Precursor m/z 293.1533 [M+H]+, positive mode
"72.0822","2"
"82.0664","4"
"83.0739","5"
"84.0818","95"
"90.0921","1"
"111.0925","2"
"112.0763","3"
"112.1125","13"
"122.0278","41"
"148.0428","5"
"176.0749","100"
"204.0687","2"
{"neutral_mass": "292.1457", "formula": "C12H24N2O4S", "fragments": "176.0749 C7H14NO2S+; 122.0278 C3H8NO2S+; 84.0818 C5H10N+", "diagnostic_ions": "84.0818 = tetrahydropyridinium (piperidine type)", "smiles": "CCC(O)CNC(=O)C1CCCN(S(=O)(=O)CC)C1", "instrument": "Bruker timsTOF Pro 2", "collision_energy": "40 eV", "ccs": "161.8"}
